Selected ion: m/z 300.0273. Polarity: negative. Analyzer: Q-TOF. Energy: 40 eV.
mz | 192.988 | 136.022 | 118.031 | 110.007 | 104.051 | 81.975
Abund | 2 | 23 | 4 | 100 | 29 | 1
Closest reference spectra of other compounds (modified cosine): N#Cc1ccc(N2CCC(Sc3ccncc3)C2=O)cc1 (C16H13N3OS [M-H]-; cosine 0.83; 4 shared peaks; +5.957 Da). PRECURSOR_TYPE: [M-H]-. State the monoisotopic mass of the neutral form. 301.0344. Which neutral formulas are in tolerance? C6H13ClFN7S2 (-0.2 ppm), C14H11N3OS2 (+0.7 ppm), C10H11ClF3NO4 (+5.7 ppm), C10H11N3O6S (-7.6 ppm); 61 CHNOPSFCl formulas within 10 ppm. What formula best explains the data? C14H11N3OS2. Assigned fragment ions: 136.022 C7H6NS-, 110.007 C5H4NS-. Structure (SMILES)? N#Cc1ccsc1N1CCC(Sc2ccncc2)C1=O.
